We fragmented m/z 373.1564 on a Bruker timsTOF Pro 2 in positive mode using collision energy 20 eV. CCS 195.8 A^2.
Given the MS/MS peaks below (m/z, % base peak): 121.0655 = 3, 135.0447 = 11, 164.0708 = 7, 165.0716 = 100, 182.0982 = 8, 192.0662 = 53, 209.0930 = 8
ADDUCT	[M+H]+
FORMULA	C20H21FN2O4
FRAGMENTS	182.0982 C10H13FNO+; 165.0716 C10H10FO+; 164.0708 C9H10NO2+
GROUPS	amide, methoxy, benzene ring, aryl fluoride
SMILES	COc1cccc(C(=O)NCC(=O)NC2CCCOc3c(F)cccc32)c1
